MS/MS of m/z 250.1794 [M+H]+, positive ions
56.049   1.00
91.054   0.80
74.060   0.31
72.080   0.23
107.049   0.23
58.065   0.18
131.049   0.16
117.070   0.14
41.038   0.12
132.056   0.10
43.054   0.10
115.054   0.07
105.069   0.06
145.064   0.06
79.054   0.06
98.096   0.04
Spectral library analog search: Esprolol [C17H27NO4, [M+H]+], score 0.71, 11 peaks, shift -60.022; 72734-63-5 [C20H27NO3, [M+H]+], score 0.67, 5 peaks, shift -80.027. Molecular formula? C15H23NO2. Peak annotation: 107.049 C7H7O+; 91.054 C7H7+; 74.060 C3H8NO+; 72.080 C4H10N+; 56.049 C3H6N+. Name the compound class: Phenol ethers. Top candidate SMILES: C(=C)Cc1ccccc1OCC(O)CNC(C)C. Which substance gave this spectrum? Alprenolol. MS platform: Orbitrap ID-X. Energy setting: NCE 60%.
